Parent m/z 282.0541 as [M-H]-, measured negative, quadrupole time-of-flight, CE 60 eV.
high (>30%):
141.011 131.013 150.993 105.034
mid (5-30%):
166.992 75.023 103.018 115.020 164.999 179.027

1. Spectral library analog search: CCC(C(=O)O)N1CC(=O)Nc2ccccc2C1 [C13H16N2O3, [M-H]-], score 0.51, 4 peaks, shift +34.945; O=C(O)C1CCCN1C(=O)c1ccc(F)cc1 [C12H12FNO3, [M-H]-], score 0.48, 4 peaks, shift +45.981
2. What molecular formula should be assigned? C13H14ClNO4
3. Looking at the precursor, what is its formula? C13H13ClNO4-
4. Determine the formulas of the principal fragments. 166.992 C8H4ClO2-; 141.011 C7H6ClO-; 131.013 C8H3O2-; 105.034 C7H5O-; 75.023 C6H3-
5. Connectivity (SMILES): COC(=O)C1(NC(=O)Cc2cc(Cl)ccc2O)CC1
6. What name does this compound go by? methyl 1-[2-(5-chloro-2-hydroxyphenyl)acetamido]cyclopropane-1-carboxylate
